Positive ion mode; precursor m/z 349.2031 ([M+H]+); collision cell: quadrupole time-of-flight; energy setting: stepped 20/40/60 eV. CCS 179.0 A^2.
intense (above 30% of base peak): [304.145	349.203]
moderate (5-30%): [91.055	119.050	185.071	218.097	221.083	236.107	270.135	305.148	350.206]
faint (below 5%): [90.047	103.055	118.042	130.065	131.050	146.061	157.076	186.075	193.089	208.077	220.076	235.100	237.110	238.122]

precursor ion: C21H25N4O+
neutral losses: C2H7N (dimethylamine or ethylamine) to 304.145
formula: C21H24N4O
smiles: c1ccc(C(=O)Nc2ccc(CCN(C)C)cc2)cc1Cn1ccnc1
